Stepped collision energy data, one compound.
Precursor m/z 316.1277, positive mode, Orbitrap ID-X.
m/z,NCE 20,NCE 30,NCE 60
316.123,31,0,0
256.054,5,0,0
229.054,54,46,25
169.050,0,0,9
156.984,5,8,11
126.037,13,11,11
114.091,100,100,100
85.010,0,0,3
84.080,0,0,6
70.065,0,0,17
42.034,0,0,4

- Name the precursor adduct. [M+H]+
- Which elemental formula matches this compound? C14H16F3N3O2
- Elucidated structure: O=C(CNC(=O)c1cccc(C(F)(F)F)c1)NC1CCNC1
